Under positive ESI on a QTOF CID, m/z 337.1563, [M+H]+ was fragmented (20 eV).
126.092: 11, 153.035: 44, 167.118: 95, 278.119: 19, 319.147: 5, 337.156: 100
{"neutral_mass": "336.1485", "candidate_formulas": "C17H21FN2O4 (+1.5 ppm), C14H22F2N2O5 (-1.9 ppm), C15H26F2N2S2 (-4.5 ppm), C12H21F5N2O3 (+5.3 ppm), C7H20ClF3N10 (-6.8 ppm); 49 CHNOPSFCl formulas within 10 ppm", "formula": "C17H21FN2O4", "precursor_ion": "C17H22FN2O4+", "smiles": "CNC(=O)C12CCOCC1CN(C(=O)c1ccc(CO)c(F)c1)C2"}
